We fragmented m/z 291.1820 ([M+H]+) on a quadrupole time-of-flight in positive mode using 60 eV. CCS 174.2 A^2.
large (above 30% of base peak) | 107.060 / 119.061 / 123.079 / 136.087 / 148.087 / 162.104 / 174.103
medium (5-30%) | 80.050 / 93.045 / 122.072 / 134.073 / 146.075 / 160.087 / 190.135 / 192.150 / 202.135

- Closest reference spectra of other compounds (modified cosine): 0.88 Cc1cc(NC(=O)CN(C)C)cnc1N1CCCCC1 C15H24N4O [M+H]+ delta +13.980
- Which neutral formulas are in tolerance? C15H22N4O2 (+1.5 ppm), C15H30OS2 (+3.2 ppm), C10H22F4N4O (+6.0 ppm), C14H26O6 (+6.2 ppm); 11 CHNOPSFCl formulas within 10 ppm
- Formula: C15H22N4O2
- Precursor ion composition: C15H23N4O2+
- Fragmentation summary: 174.103 C10H12N3+, 148.087 C8H10N3+, 136.087 C7H10N3+, 119.061 C7H7N2+, 107.060 C6H7N2+
- Translate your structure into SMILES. C1CCCN(c2ncc(NC(=O)CNC(C)=O)cc2C)C1
- Library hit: 2-acetamido-N-[5-methyl-6-(piperidin-1-yl)pyridin-3-yl]acetamide
